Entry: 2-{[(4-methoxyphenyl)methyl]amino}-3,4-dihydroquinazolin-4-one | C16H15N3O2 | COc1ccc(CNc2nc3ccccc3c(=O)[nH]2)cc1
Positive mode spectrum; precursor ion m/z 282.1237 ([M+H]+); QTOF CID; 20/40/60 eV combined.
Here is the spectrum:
+ (<5%): [174.067 [C9H8N3O+]]
++ (5-30%): [77.040 [C6H5+]; 78.047 [C6H6+]; 91.055 [C7H7+]; 282.124 [C16H16N3O2+]]
+++ (>30%): [121.066 [C8H9O+]]
